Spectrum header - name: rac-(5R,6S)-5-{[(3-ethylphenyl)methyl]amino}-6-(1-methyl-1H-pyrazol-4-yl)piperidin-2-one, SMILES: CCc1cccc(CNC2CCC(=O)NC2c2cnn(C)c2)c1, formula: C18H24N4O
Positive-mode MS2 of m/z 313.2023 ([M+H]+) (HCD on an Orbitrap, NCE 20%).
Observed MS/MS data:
119.0854 (rel. 100) C9H11+
296.1762 (rel. 29) C18H22N3O+
194.1163 (rel. 6) C9H14N4O+
190.0975 (rel. 5) C10H12N3O+
313.2028 (rel. 3) C18H25N4O+
213.1389 (rel. 3) C14H17N2+
